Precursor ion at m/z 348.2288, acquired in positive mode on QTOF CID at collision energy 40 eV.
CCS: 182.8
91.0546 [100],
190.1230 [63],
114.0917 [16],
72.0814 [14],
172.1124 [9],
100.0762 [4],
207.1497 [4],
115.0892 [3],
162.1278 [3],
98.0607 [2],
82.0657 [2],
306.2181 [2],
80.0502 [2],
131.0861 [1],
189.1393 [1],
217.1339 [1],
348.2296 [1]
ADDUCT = [M+H]+
FORMULA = C19H29N3O3
FRAGMENTS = 207.1497 C12H19N2O+, 190.1230 C12H16NO+, 172.1124 C12H14N+, 114.0917 C6H12NO+, 100.0762 C5H10NO+, 91.0546 C7H7+, 72.0814 C4H10N+
SMILES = C(c1ccccc1)N1CC(O)CC1CNC(=O)C(NC(C)=O)C(C)C
NAME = N-{[(2R,4R)-1-benzyl-4-hydroxypyrrolidin-2-yl]methyl}-2-acetamido-3-methylbutanamide
